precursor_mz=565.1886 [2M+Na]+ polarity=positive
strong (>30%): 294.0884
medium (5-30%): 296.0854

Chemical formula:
C11H17N3O3S
Instrument:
Bruker timsTOF Pro 2
Energy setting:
stepped 20/40/60 eV
CCS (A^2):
229.9
